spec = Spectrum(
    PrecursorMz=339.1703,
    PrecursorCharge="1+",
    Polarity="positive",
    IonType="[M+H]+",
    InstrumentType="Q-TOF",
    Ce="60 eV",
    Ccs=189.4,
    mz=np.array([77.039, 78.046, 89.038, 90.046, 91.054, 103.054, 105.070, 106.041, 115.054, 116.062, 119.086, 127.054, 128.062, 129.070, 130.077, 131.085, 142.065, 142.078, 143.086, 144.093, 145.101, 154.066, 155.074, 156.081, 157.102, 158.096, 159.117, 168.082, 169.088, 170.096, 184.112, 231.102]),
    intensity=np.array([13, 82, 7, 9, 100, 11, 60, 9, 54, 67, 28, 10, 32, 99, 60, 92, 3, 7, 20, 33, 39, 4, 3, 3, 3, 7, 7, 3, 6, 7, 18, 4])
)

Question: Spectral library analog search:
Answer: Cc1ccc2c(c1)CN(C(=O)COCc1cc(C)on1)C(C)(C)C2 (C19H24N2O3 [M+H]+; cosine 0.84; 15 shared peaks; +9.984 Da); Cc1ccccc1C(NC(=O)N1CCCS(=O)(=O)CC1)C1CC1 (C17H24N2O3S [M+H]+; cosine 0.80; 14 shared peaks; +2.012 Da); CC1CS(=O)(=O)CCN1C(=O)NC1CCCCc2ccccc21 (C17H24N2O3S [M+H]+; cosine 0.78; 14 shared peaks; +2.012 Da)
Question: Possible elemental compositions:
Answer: C20H22N2O3 (-0.1 ppm), C18H27O4P (-4.9 ppm), C14H27ClN2O5 (+6.4 ppm), C10H20F6N6 (-6.9 ppm), C13H27N2O6P (+7.0 ppm); 44 CHNOPSFCl formulas within 10 ppm
Question: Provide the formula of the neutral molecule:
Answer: C20H22N2O3
Question: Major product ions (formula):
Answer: 131.085 C10H11+; 130.077 C10H10+; 129.070 C10H9+; 116.062 C9H8+; 115.054 C9H7+; 105.070 C8H9+; 91.054 C7H7+; 78.046 C6H6+
Question: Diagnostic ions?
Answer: 91.054 = benzyl/tropylium
Question: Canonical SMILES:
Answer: Cc1cc(C)cc(C2(C(=O)NCc3ccc([N+](=O)[O-])cc3)CCC2)c1
